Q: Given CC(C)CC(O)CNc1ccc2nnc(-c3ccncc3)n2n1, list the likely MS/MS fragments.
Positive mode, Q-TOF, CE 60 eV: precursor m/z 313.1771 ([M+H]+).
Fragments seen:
225.088:202[C11H9N6+] 212.081:276 198.078:239[C10H8N5+] 170.071:199 169.064:309 105.045:999 91.042:795 79.042:327[C5H5N+]
